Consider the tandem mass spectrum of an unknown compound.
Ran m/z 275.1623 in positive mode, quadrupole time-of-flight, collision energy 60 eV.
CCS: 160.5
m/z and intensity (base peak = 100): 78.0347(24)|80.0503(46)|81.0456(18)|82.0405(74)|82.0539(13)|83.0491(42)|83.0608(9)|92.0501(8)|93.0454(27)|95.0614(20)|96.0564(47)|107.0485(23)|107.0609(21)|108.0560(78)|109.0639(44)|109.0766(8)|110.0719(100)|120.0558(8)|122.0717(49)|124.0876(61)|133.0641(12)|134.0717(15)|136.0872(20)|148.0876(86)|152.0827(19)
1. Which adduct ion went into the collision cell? [M+H]+
2. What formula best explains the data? C13H18N6O
3. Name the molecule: N,4-dimethyl-N-{[(2S,3S)-3-(1H-1,2,4-triazol-5-yl)oxolan-2-yl]methyl}pyrimidin-2-amine
4. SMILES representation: Cc1ccnc(N(C)CC2OCCC2c2ncn[nH]2)n1
